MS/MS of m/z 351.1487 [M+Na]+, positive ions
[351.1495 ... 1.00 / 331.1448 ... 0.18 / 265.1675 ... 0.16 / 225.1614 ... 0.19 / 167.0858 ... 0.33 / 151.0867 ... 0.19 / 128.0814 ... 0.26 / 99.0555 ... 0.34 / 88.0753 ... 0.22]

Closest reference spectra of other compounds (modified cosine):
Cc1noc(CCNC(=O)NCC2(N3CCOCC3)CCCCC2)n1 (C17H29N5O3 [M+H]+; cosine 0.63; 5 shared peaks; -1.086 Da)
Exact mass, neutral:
328.1587
Suggest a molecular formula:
C19H21FN2O2
Calculate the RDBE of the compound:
10
Elucidated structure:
O=C(NC(C)C(=O)NCCF)C(c1ccccc1)c1ccccc1
MS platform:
Orbitrap ID-X
Energy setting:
NCE 20/30/60 merged
